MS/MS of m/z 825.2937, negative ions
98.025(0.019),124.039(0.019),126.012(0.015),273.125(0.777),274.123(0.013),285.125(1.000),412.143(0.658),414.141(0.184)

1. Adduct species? [2M-H]-
2. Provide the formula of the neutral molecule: C22H24ClN3O3
3. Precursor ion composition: C44H47Cl2N6O6-
4. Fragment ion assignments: 412.143 C22H23ClN3O3-
5. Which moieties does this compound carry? amide, lactam, benzene ring, aryl chloride
6. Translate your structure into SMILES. Cc1cc(C)c(NC(=O)CNC(=O)C2CC(=O)N(c3ccccc3Cl)C2)c(C)c1
7. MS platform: Bruker timsTOF Pro 2
8. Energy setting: stepped 20/40/60 eV
9. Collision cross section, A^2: 276.1
